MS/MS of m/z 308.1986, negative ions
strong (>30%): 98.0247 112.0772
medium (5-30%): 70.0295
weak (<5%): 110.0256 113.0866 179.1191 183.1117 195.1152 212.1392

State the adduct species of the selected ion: [M-H]-. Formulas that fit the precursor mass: C9H27N9OS (-0.2 ppm), C16H27N3O3 (+2.1 ppm), C14H32NO4P (-3.3 ppm), C10H28N7O2P (+5.4 ppm), C16H27F4N (-6.7 ppm); 15 CHNOPSFCl formulas within 10 ppm. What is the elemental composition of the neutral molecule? C16H27N3O3. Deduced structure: O=C(CCNC(=O)C1CCCC1)NCC(=O)N1CCCCC1. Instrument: Bruker timsTOF Pro 2. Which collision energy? 40 eV. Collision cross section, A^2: 179.3.
